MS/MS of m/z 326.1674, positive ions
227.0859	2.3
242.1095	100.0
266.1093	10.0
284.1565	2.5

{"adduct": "[M+H]+", "candidate_formulas": "C21H24ClN (+1.2 ppm), C19H20FN3O (+3.3 ppm), C14H29ClNO3P (+8.5 ppm), C10H24ClN7O3 (-8.6 ppm); 29 CHNOPSFCl formulas within 10 ppm", "formula": "C19H20FN3O", "fragments": "266.1093 C16H13FN3+; 242.1095 C14H13FN3+", "groups": "amide, benzene ring, imidazole, aryl fluoride", "name": "N-{2-[6-fluoro-1-(propan-2-yl)-1H-1,3-benzodiazol-2-yl]-6-methylphenyl}acetamide", "smiles": "c1c(F)ccc2nc(-c3cccc(C)c3NC(C)=O)n(C(C)C)c12", "instrument": "Bruker timsTOF Pro 2", "collision_energy": "40 eV", "ccs": "174.9"}
